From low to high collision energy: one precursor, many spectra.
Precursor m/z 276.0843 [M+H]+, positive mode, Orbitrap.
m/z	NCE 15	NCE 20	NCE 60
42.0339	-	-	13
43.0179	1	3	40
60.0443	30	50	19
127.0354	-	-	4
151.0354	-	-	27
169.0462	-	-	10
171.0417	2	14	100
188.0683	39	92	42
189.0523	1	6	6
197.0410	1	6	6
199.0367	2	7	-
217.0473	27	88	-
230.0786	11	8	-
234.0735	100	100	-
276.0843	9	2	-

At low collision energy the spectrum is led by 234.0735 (C10H11F3NO2+); at high energy, 171.0417 (C9H6F3+) takes over.
1. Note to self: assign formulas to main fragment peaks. 234.0735 C10H11F3NO2+; 230.0786 C11H11F3NO+; 217.0473 C10H8F3O2+; 188.0683 C9H9F3N+; 171.0417 C9H6F3+; 169.0462 C9H7F2O+; 151.0354 C9H5F2+; 60.0443 C2H6NO+
2. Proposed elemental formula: C12H12F3NO3
3. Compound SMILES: CC(=O)NC(C)(C(=O)O)c1cccc(C(F)(F)F)c1
